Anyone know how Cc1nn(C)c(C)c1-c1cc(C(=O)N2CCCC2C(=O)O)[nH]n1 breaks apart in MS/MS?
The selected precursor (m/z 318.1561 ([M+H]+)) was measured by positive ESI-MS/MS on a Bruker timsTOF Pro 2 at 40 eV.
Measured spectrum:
79.0541 / 4
106.0654 / 8
131.0612 / 6
132.0686 / 13
146.0848 / 5
147.0923 / 41
175.0871 / 11
203.0934 / 100
Collision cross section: 179.7
